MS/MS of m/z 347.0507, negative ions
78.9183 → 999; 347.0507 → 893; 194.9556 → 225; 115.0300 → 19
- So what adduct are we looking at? [M-H]-
- Which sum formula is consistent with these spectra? C15H17BrN4O
- Fragment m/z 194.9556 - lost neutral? C8H12N2O
- Diagnostic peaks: 78.9183 = bromide
- Assign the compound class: Benzenoids > Benzene and substituted derivatives > Benzoic acids and derivatives
- Predicted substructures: amide, tertiary amine, benzene ring, piperidine, imidazole, aryl bromide
- SMILES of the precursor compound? c1c(Br)cc2[nH]cnc2c1C(=O)NC1CN2CCC1CC2
- MS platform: Orbitrap ID-X, MSn scans merged into one pseudo-MS2
- Which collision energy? merged NCE 20/40/60/75
